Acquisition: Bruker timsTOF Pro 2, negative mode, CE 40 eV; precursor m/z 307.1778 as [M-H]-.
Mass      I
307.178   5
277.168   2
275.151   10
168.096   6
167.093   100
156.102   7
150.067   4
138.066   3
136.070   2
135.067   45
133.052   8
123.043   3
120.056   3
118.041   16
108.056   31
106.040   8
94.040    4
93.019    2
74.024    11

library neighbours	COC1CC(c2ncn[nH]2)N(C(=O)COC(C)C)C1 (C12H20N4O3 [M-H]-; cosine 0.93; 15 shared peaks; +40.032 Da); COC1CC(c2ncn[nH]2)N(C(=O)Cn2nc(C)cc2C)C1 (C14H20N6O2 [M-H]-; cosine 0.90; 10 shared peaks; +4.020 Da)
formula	C15H24N4O3
smiles	COC1CC(c2ncn[nH]2)N(C(=O)COC2CCCCC2)C1
name	2-(cyclohexyloxy)-1-[(2S,4R)-4-methoxy-2-(1H-1,2,4-triazol-5-yl)pyrrolidin-1-yl]ethan-1-one
